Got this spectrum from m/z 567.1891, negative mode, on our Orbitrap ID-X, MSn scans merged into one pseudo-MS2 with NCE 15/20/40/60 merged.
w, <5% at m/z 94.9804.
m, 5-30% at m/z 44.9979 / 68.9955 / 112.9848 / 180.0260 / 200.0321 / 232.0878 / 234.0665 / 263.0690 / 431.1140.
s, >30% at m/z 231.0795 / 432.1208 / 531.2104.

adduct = [M+Cl]-
neutral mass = 532.2198
formula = C29H27F3N6O
smiles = Cc1ccc(C(=O)Nc2ccc(CN3CCN(C)CC3)c(C(F)(F)F)c2)cc1C#Cc1cnc2[nH]ncc2c1
